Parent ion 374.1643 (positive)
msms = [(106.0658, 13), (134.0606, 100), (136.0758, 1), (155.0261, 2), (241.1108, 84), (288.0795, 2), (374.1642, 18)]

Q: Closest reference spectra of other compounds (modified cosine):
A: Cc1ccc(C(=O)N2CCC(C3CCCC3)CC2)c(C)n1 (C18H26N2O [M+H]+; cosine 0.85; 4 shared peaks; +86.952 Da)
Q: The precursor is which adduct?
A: [M+H]+
Q: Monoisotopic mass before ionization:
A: 373.1557
Q: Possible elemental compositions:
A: C15H21F2N5O4 (+2.3 ppm), C20H24ClN3O2 (+3.5 ppm), C13H27NO11 (-3.7 ppm); 74 CHNOPSFCl formulas within 10 ppm
Q: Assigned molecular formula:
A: C20H24ClN3O2
Q: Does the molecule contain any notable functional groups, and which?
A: amide, methoxy, tertiary amine, benzene ring, piperazine, aryl chloride
Q: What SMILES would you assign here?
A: COc1ccc(Cl)cc1CN1CCN(C(=O)c2cc[nH]c2C2CC2)CC1
Q: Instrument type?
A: Bruker timsTOF Pro 2
Q: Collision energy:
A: 20 eV
Q: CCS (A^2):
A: 194.7
